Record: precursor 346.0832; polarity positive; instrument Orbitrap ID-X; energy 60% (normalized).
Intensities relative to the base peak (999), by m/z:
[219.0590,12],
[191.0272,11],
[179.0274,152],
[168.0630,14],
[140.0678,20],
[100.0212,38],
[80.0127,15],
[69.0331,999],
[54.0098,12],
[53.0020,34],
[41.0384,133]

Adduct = [M+H]+
Formula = C14H14F3N3O2S
Smiles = FC(F)(F)CNC(=O)C(C)Cn1nc(-c2cccs2)ccc1=O
